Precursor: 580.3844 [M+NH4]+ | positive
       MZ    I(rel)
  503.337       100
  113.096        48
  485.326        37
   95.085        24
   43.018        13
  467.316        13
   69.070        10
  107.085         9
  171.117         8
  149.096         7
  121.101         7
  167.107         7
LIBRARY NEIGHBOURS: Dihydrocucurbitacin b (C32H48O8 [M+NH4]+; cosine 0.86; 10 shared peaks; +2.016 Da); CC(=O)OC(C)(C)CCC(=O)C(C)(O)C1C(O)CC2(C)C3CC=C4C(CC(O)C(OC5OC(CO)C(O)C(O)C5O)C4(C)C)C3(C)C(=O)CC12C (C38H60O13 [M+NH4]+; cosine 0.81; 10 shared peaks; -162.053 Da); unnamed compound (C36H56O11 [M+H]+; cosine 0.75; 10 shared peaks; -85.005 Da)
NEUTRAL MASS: 562.3506
FORMULA: C32H50O8
FRAGMENTS: 503.337 C30H47O6+, 485.326 C30H45O5+, 113.096 C7H13O+, 95.085 C7H11+, 43.018 C2H3O+
DIAGNOSTIC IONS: 69.070 = prenyl cation
RDBE: 8
NP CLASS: Terpenoids > Triterpenoids > Cucurbitane triterpenoids
NAME: Cucurbitacin IIa
SMILES: CC(=O)OC(C)(C)CCC(=O)C(C)(O)C1C(O)CC2(C)C3CC=C4C(CC(O)C(O)C4(C)C)C3(C)C(=O)CC12C
MAIN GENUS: Hemsleya
INSTRUMENT: Orbitrap ID-X, MSn scans merged into one pseudo-MS2
COLLISION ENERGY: stepped or merged NCE 15/20/40/60
